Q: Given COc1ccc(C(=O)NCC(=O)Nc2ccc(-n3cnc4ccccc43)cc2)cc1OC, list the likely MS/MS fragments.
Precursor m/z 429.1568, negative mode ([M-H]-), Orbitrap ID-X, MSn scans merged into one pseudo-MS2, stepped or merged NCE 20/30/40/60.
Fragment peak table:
S (> 30 %)	208.0877
M (5–30 %)	107.0139, 117.0459, 118.0300, 122.0374, 150.0322, 180.0693, 181.0771, 190.0145, 205.0379, 207.0801, 220.0613, 429.1568
W (≤ 5 %)	123.0087, 146.0248, 157.0770
